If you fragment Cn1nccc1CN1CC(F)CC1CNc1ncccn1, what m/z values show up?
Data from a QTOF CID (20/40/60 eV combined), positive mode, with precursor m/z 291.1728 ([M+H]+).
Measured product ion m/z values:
- Intense, over 30%: 95.061 [C5H7N2+]; 291.173 [C14H20FN6+]
- Moderate, 5 to 30%: 196.125 [C10H15FN3+]
Collision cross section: 160.5
